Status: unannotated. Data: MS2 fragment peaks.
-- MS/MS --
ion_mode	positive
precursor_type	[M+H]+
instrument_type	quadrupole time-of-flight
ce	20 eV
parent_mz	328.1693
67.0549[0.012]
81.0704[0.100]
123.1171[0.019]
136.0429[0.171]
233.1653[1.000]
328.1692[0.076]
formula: C15H25N3O3S
smiles: CC(C)(NS(C)(=O)=O)c1noc(C(C2CCC2)C2CCC2)n1
